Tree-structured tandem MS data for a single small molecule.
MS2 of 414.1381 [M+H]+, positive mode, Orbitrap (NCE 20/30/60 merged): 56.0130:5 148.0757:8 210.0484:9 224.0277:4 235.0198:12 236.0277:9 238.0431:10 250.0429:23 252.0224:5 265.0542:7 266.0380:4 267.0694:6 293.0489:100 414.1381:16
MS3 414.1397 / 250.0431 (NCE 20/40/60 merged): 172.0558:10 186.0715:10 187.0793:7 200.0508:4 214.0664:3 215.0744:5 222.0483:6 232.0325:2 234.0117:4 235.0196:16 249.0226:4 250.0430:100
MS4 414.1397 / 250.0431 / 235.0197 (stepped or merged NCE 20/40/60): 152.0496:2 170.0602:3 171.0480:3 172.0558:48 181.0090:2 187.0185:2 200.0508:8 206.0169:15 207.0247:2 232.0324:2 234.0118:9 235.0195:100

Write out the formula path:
C22H22ClFN3O2+, minus C9H12N2O gives C13H10ClFNO+, minus CH3 gives C12H7ClFNO+
What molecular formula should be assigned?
C22H21ClFN3O2
Annotation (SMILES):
C1Cc2c(c(=O)c3ccc(Cl)c(F)c3n2C)CN1C(=O)Nc1cc(C)ccc1C
